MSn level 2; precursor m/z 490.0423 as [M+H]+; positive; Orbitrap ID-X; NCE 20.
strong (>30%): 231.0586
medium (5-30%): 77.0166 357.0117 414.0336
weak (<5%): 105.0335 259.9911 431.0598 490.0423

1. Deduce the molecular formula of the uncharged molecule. C21H20BrN3O4S
2. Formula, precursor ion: C21H21BrN3O4S+
3. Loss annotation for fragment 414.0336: CH4N2S
4. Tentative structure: COc1cc(C2NC(=S)NC(c3ccccc3)=C2C(C)=O)cc(Br)c1OCC(N)=O
5. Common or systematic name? 2-[4-(5-acetyl-6-phenyl-2-thioxo-1,2,3,4-tetrahydro-4-pyrimidinyl)-2-bromo-6-methoxyphenoxy]acetamide
